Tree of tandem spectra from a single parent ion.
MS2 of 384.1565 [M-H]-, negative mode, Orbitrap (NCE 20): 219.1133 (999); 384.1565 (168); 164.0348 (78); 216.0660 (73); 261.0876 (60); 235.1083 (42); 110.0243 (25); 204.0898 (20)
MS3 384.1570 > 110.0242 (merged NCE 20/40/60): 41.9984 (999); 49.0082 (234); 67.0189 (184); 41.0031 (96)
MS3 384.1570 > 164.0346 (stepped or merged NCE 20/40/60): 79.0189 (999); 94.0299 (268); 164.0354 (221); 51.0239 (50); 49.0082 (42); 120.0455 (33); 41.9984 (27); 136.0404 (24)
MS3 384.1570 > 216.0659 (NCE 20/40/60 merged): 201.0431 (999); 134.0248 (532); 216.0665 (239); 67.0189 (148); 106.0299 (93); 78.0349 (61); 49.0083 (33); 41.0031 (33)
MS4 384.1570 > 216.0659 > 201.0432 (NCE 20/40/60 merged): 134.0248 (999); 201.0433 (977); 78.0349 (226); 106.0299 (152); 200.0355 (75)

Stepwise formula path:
C20H22N3O5- -(C15H18N2O3)-> C5H4NO2-
C20H22N3O5- -(C12H16N2O2)-> C8H6NO3-
C20H22N3O5- -(C8H12N2O2)-> C12H10NO3- -(CH3)-> C11H7NO3-
Anyone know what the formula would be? C20H23N3O5. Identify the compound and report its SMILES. N(C(=O)c1ccco1)C(C)C(=O)N1CCCC1C(=O)Nc1ccc(OC)cc1.
